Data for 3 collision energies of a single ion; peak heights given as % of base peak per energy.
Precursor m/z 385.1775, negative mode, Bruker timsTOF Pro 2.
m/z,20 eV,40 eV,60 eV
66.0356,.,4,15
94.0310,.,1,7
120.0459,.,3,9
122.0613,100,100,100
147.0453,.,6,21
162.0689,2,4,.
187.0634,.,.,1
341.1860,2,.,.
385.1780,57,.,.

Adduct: [M-H]-
Fragments: 147.0453 C9H7O2-, 122.0613 C7H8NO-, 66.0356 C4H4N-
Formula: C21H26N2O5
Smiles: COc1cc2c(cc1OC)C(CC(=O)O)N(Cc1noc3c1CCCC3)CC2
